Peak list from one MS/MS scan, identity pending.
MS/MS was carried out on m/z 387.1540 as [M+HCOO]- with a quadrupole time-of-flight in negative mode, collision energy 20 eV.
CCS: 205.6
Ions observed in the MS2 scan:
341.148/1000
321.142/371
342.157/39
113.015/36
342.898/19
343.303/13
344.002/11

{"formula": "C17H21F3N2O2", "smiles": "c1(C(=O)NCC(=O)N2CCC2C(F)(F)F)ccc(C(C)(C)C)cc1"}
